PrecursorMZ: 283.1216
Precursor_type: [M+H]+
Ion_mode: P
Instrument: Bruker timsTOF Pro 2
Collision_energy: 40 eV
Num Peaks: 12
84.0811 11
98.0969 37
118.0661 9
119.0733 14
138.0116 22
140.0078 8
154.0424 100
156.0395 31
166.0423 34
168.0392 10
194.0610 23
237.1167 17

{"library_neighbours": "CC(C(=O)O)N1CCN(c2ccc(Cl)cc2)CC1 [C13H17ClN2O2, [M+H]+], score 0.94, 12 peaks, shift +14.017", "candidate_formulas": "C14H19ClN2O2 (+2.9 ppm), C10H12F2N8 (-3.5 ppm), C12H15F5N2 (-4.3 ppm), C9H20Cl2N6 (+5.9 ppm), C7H16ClFN8O (+8.4 ppm); 28 CHNOPSFCl formulas within 10 ppm", "formula": "C14H19ClN2O2", "smiles": "CCC(C(=O)O)N1CCN(c2ccc(Cl)cc2)CC1"}
